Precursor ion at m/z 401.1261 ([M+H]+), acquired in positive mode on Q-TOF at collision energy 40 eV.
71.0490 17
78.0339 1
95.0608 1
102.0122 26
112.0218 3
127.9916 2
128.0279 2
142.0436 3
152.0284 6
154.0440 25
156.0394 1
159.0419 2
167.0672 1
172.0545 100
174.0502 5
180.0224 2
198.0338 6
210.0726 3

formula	C17H19F3N4O2S
fragments	142.0436 C5H8N3S+, 102.0122 C2H4N3S+, 71.0490 C4H7O+
groups	urea; benzene ring; trifluoromethyl
smiles	FC(F)(F)c1ccc(C(C)CNC(=O)Nc2nnc(C3CCCO3)s2)cc1
